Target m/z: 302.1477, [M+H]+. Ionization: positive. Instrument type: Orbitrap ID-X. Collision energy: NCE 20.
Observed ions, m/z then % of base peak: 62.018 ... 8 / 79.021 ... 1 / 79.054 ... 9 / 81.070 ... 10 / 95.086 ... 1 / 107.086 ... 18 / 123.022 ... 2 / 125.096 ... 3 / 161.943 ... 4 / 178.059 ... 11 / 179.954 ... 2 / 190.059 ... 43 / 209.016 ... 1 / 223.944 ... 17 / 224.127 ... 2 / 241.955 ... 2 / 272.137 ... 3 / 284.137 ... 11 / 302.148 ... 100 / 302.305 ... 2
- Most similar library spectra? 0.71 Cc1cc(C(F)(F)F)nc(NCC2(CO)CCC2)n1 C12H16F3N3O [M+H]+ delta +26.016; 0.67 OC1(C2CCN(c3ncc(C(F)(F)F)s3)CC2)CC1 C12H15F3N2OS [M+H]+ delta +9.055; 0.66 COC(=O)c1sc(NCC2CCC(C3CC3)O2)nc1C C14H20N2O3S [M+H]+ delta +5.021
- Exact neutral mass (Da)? 301.1402
- Neutral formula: C14H18F3N3O
- What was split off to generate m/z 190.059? C7H12O
- Functional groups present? pyrrolidine, pyrimidine, trifluoromethyl
- Structure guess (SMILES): C1CN(c2nc(C)cc(C(F)(F)F)n2)C2(C1)CCOCC2
